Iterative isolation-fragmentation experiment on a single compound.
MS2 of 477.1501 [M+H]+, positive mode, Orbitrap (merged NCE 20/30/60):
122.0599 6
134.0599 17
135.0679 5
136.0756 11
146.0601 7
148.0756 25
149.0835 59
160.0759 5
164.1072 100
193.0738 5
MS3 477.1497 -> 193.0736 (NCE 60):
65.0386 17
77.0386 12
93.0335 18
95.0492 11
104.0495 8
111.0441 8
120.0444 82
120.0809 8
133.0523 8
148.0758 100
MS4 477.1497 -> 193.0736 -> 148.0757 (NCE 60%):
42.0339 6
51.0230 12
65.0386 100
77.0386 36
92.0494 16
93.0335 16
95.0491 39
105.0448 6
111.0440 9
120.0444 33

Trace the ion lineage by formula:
C22H25N2O10+ -(C12H14NO7)-> C10H11NO3+ -(CHO2)-> C9H10NO+
{"formula": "C22H24N2O10", "class": "Tetracarboxylic acids and derivatives", "smiles": "O=C(O)CN(CC(=O)O)c1ccccc1OCCOc1ccccc1N(CC(=O)O)CC(=O)O", "name": "BAPTA"}
